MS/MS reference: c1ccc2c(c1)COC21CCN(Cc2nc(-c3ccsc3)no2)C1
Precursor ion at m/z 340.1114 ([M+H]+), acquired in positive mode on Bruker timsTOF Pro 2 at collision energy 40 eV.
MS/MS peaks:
105.071 (3), 117.071 (4), 119.050 (3), 131.087 (3), 132.082 (20), 145.066 (21), 160.077 (39), 188.108 (100)
